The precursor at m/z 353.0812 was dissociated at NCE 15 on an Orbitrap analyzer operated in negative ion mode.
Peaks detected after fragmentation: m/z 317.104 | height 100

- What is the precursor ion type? [M+Cl]-
- Anyone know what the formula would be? C18H14N4O2
- What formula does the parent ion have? C18H14ClN4O2-
- Key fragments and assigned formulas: 317.104 C18H13N4O2-
- Structure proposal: O=C(Nc1ccccc1NC(=O)c1ccncc1)c1ccncc1
